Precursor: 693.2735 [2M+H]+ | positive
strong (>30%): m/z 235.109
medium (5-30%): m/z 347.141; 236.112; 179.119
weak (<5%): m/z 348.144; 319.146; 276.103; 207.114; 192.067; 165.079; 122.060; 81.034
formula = C18H19FN2O4
smiles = CC1C(=O)NCCCN1C(=O)c1ccc(COc2ccc(F)cc2)o1
name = 4-{5-[(4-fluorophenoxy)methyl]furan-2-carbonyl}-3-methyl-1,4-diazepan-2-one
instrument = Bruker timsTOF Pro 2
collision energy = stepped 20/40/60 eV
ccs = 245.4
